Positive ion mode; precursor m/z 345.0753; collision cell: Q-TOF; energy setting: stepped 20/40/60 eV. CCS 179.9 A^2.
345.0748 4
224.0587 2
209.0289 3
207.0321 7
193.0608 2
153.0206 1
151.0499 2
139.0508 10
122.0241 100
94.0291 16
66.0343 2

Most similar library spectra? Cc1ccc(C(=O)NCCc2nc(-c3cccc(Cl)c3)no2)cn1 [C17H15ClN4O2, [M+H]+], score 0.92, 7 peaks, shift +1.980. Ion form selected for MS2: [M+H]+. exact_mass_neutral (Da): 344.0676. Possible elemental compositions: C10H16F3N4O2PS (-1.0 ppm), C16H13ClN4O3 (+1.2 ppm), C7H17F4N4O3PS (-4.3 ppm), C14H17FN2O3S2 (+4.5 ppm), C11H10F6N4O2 (-8.1 ppm); 116 CHNOPSFCl formulas within 10 ppm. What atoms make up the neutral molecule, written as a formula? C16H13ClN4O3. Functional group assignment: amide; benzene ring; pyridine; aryl chloride. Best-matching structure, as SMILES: c1(-c2noc(CCNC(=O)c3ccc(O)nc3)n2)cccc(Cl)c1. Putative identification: N-{2-[3-(3-chlorophenyl)-1,2,4-oxadiazol-5-yl]ethyl}-6-hydroxypyridine-3-carboxamide.
